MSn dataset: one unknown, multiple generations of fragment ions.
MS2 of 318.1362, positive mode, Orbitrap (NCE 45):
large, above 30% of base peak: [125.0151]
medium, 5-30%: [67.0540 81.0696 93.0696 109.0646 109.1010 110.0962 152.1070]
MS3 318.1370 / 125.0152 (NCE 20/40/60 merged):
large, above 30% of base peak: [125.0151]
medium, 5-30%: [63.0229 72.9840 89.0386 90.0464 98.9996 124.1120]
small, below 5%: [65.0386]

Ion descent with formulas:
C17H21ClN3O+, minus C10H15N3O gives C7H6Cl+
- Selected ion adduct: [M+H]+
- Which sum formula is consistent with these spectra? C17H20ClN3O
- Structure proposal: Clc1ccc(Cc2noc(CC3CC4CCC(C3)N4)n2)cc1
